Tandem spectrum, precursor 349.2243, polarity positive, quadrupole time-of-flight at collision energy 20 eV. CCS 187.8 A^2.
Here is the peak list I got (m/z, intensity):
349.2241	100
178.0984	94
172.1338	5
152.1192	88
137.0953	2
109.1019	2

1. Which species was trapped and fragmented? [M+H]+
2. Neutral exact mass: 348.2161
3. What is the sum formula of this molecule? C18H28N4O3
4. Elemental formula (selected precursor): C18H29N4O3+
5. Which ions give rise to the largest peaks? 178.0984 C9H12N3O+; 172.1338 C9H18NO2+; 152.1192 C8H14N3+
6. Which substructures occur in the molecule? carboxylic acid, urea, pyridine
7. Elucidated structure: CC(NC(=O)Nc1ccc(C)nc1N(C)C)C1CC(C(=O)O)C1(C)C
